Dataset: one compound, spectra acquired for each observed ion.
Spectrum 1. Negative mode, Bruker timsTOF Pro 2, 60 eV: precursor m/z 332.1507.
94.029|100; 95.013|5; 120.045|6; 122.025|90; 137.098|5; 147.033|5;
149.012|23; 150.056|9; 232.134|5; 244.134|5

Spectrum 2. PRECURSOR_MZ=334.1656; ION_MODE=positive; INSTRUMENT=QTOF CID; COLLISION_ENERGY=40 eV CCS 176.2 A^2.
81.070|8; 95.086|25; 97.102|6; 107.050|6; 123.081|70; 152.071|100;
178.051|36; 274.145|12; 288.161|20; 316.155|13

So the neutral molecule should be 333.1580 from 332.1507 as [M-H]-; 333.1583 from 334.1656 as [M+H]+.
1. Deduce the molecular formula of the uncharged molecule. C18H23NO5
2. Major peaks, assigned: from the [M-H]- precursor, 150.056 C8H8NO2-; 149.012 C7H3NO3-; 122.025 C6H4NO2-; 120.045 C7H6NO-; 94.029 C5H4NO-
3. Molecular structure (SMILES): C1CCCC(CC(=O)O)(CC(=O)Nc2cccc3c2OCCO3)C1
